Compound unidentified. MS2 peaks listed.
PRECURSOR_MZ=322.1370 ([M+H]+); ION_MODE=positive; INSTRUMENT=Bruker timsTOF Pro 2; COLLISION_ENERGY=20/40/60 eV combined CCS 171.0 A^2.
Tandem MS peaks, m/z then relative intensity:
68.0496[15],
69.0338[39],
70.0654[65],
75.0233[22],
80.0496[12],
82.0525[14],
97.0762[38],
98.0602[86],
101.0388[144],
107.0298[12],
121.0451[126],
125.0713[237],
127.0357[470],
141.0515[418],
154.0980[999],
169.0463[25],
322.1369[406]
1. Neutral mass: 321.1289
2. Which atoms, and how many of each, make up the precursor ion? C16H18F2N3O2+
3. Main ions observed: 154.0980 C7H12N3O+; 141.0515 C8H7F2+; 127.0357 C7H5F2+; 125.0713 C6H9N2O+; 101.0388 C8H5+
4. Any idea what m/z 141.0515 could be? C8H7F2+
5. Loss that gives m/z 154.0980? C9H6F2O
6. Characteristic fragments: 70.0654 = pyrrolinium (proline/pyrrolidine immonium)
7. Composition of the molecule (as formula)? C16H17F2N3O2
8. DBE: 9
9. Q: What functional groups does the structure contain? amide, benzene ring, pyrrolidine, aryl fluoride
10. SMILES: Cc1noc(C2CCN(C(=O)CCc3ccc(F)cc3F)C2)n1
